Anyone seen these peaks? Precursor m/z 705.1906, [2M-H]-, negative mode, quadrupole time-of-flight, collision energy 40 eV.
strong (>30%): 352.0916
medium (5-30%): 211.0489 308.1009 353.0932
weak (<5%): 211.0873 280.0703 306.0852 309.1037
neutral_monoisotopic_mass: 353.0987
What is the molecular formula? C16H14F3N3O3
What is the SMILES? O=C(O)C1CCCN1C(=O)c1ccc(-n2ccc(C(F)(F)F)n2)cc1
